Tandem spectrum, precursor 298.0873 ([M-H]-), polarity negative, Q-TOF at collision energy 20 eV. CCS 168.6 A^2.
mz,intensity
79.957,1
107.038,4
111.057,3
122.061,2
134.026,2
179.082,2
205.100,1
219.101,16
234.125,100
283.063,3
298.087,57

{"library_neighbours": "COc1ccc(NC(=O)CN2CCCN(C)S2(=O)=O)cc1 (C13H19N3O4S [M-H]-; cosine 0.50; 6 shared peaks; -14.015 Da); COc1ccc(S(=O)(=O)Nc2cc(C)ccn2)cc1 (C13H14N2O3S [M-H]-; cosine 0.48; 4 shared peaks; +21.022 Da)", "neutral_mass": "299.0940", "formula": "C12H17N3O4S", "fragments": "283.063 C11H13N3O4S-; 234.125 C12H16N3O2-; 219.101 C11H13N3O2-; 107.038 C6H5NO-", "smiles": "COc1ccc(NC(=O)CN2CCCNS2(=O)=O)cc1", "name": "2-(1,1-dioxo-1lambda6,2,6-thiadiazinan-2-yl)-N-(4-methoxyphenyl)acetamide"}
